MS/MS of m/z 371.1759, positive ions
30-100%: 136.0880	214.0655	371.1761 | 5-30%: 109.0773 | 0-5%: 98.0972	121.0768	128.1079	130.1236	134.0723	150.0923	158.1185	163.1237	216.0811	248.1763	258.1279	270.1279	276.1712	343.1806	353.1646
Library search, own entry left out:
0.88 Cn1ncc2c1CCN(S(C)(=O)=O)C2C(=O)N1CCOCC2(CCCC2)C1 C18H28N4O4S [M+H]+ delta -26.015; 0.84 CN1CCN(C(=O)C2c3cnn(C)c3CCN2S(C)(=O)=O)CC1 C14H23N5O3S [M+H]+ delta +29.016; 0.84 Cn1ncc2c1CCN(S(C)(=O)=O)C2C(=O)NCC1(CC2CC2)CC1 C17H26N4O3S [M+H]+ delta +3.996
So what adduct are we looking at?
[M+H]+
Formulas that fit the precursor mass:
C16H26N4O4S (+3.1 ppm), C23H27ClO2 (-3.6 ppm), C17H27N2O5P (+7.7 ppm); 73 CHNOPSFCl formulas within 10 ppm
Proposed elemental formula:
C16H26N4O4S
What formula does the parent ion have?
C16H27N4O4S+
What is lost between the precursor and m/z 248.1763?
C2H5NO3S
Candidate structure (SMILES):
Cn1ncc2c1CCN(S(C)(=O)=O)C2C(=O)N1CCCOC(C)(C)C1
Compound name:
4-{5-methanesulfonyl-1-methyl-1H,4H,5H,6H,7H-pyrazolo[4,3-c]pyridine-4-carbonyl}-2,2-dimethyl-1,4-oxazepane
Which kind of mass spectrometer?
Bruker timsTOF Pro 2
Collision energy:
20/40/60 eV combined
CCS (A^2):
187.2
